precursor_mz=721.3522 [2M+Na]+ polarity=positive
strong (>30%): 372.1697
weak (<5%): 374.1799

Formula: C18H24FN3O3
Precursor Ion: C36H48F2N6NaO6+
Fragments: 372.1697 C18H24FN3NaO3+
Rdbe: 8
Instrument: Bruker timsTOF Pro 2
Collision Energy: 40 eV
Ccs: 270.4
